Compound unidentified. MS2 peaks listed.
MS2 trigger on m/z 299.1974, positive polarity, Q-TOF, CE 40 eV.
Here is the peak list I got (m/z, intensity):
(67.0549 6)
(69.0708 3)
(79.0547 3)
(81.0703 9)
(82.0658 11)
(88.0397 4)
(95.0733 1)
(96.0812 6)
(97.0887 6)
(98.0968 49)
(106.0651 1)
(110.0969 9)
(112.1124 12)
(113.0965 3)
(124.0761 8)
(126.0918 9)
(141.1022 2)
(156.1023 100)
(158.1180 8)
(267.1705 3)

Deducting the [M+H]+ adduct from the precursor gives 299.1974 - 1.0073 = 298.1901 Da.
Got 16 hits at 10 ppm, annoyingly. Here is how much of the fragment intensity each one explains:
C16H22N6 -1.6 ppm, 41%
C15H26N2O4 +2.9 ppm, 93%
C13H23FN6O -5.4 ppm, 48%
C16H27FN2S +7.5 ppm, 41%
C15H27ClN4 -7.7 ppm, 41%
Selected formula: C15H26N2O4 (error +2.9 ppm, RDBE 4).
Major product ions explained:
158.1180 C8H16NO2+, loss of C7H11NO2
156.1023 C8H14NO2+, loss of C7H13NO2
126.0918 C7H12NO+, loss of C8H15NO3
124.0761 C7H10NO+, loss of C8H17NO3
112.1124 C7H14N+, loss of C8H13NO4
110.0969 C7H12N+, loss of C8H15NO4
98.0968 C6H12N+, loss of C9H15NO4
82.0658 C5H8N+, loss of C10H19NO4
81.0703 C6H9+, loss of C9H18N2O4
Putative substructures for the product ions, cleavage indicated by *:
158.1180 *N1CC(C)C(C)(C(=O)OC)C1
156.1023 *N1CC(C)C(C)(C(=O)OC)C1
98.0968 *N1CC(C)C(*)(C)C1
82.0658 *CC(N*)C1CC1
Result: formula C15H26N2O4, SMILES C1(C)(C(=O)OC)CN(C(=O)NC(COC)C2CC2)CC1C
